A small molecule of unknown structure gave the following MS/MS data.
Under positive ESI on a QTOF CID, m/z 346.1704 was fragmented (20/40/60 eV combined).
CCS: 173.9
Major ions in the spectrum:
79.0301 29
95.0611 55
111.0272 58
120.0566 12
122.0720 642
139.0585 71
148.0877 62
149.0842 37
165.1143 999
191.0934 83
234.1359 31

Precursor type [M+H]+; M(neutral) = 346.1704 - 1.0073 = 345.1631 Da.
Mass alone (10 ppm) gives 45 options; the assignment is C17H23N5OS, error +2.3 ppm, RDBE 9.
Interpretation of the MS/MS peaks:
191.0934 C9H11N4O+, loss of C8H13NS
165.1143 C8H13N4+, loss of C9H11NOS
148.0877 C8H10N3+, loss of C9H14N2OS
139.0585 C8H11S+, loss of C9H13N5O
122.0720 C6H8N3+, loss of C11H16N2OS
111.0272 C6H7S+, loss of C11H17N5O
95.0611 C5H7N2+, loss of C12H17N3OS
Substructures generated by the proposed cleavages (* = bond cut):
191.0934 *C(=O)N1CCN(c2cnccn2)CC1
165.1143 *N1CCN(c2cnccn2)CC1
148.0877 *CCN(CC*)c1cnccn1
139.0585 *C(C)Cc1ccc(C)s1
Conclusion: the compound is N1(C(=O)NC(C)Cc2ccc(C)s2)CCN(c2cnccn2)CC1, formula C17H23N5OS.
